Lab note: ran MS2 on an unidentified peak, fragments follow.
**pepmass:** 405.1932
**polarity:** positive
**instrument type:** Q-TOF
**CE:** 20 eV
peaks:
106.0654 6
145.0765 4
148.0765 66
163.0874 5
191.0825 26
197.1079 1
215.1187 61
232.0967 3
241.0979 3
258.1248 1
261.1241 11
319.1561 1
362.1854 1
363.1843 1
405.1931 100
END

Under [M+H]+, neutral M equals 405.1932 - 1.0073 = 404.1859 Da.
118 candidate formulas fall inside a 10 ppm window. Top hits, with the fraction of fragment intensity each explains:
C20H25FN4O4 -0.1 ppm, 99%
C16H24N10OS +1.0 ppm, 99%
C21H29N2O4P -1.4 ppm, 99%
C22H29ClN2O3 -1.8 ppm, 99%
C23H24N4O3 +2.7 ppm, 99%
Parsimony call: C23H24N4O3 (+2.7 ppm, RDBE 14) beats C20H25FN4O4, which covers the fragments equally but needs more heteroatom kinds.
Observed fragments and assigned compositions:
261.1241 C14H17N2O3+, loss of C9H8N2
215.1187 C13H15N2O+, loss of C10H10N2O2
191.0825 C10H11N2O2+, loss of C13H14N2O
148.0765 C9H10NO+, loss of C14H15N3O2
106.0654 C7H8N+, loss of C16H17N3O3
The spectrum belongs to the C23H24N4O3 compound CC(=O)Nc1ccc(CNC(=O)C2CCOC2c2cnn(-c3ccccc3)c2)cc1.
